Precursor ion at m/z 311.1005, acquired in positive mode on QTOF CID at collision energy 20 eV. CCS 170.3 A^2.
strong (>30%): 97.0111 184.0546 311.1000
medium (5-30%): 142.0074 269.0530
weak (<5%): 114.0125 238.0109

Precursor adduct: [M+H]+
What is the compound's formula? C13H18N4OS2
SMILES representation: CC(C)n1cnnc1SCC(=O)N(C)Cc1cccs1
